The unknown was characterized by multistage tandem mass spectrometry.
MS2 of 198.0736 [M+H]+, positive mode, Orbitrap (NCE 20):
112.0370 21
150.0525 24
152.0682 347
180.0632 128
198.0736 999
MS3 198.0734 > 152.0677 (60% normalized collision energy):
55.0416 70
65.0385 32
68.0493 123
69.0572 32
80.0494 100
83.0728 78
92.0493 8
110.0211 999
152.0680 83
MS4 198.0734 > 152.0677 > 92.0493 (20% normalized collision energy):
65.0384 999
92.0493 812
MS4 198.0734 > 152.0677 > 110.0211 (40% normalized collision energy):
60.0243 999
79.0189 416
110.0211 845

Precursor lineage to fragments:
C7H11F3NO2+ -(CH2O2)-> C6H9F3N+ -(F3H3)-> C6H6N+
C7H11F3NO2+ -(CH2O2)-> C6H9F3N+ -(C3H6)-> C3H3F3N+
Q: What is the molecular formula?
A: C7H10F3NO2
Q: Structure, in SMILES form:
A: O=C(O)C1CCN(CC(F)(F)F)C1
